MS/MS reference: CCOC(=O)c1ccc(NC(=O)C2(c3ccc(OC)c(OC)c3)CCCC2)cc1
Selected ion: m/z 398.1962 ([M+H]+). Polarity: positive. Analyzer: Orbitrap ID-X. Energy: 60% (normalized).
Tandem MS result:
strong (>30%): 151.075 [C9H11O2+]
medium (5-30%): 67.054 [C5H7+] 95.049 [C6H7O+] 124.052 [C7H8O2+] 136.052 [C8H8O2+] 139.075 [C8H11O2+] 164.070 [C9H10NO2+] 164.084 [C10H12O2+] 205.122 [C13H17O2+]
weak (<5%): 92.049 [C6H6N+] 120.044 [C7H6NO+] 192.065 [C10H10NO3+]
